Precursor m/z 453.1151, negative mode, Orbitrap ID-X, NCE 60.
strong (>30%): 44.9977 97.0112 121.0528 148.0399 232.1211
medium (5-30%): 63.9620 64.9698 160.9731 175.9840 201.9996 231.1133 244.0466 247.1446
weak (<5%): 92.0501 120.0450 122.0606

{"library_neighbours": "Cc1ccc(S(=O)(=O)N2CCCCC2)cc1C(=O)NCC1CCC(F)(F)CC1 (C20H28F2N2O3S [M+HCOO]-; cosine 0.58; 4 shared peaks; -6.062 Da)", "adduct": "[M+HCOO]-", "formula": "C19H24N2O4S2", "precursor_ion": "C20H25N2O6S2-", "rdbe": "9", "smiles": "COc1ccc(NC(=O)C2CCCN(S(=O)(=O)c3ccc(C)s3)C2)cc1C"}
